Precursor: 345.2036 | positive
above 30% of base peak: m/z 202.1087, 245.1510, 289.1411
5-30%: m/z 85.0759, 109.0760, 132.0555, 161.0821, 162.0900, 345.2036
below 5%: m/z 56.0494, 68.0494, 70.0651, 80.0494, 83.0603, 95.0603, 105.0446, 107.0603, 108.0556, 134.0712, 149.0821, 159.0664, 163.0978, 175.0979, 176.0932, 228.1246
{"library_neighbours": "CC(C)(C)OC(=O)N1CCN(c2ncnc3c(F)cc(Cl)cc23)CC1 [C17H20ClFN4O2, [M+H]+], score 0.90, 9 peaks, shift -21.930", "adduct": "[M+H]+", "candidate_formulas": "C17H24N6O2 (+0.7 ppm), C14H25FN6O3 (-2.6 ppm), C12H25ClN10 (+3.2 ppm), C16H28F4O3 (-3.3 ppm), C22H26F2O (+3.3 ppm); 17 CHNOPSFCl formulas within 5 ppm", "formula": "C17H24N6O2", "precursor_ion": "C17H25N6O2+", "fragments": "289.1411 C13H17N6O2+; 245.1510 C12H17N6+; 202.1087 C10H12N5+", "rdbe": "9", "name": "tert-butyl 4-[6-(1-methyl-1H-pyrazol-4-yl)pyrazin-2-yl]piperazine-1-carboxylate", "smiles": "CC(C)(C)OC(=O)N1CCN(c2cncc(-c3cnn(C)c3)n2)CC1", "instrument": "Orbitrap ID-X, MSn scans merged into one pseudo-MS2", "collision_energy": "merged NCE 20/30/40/60"}
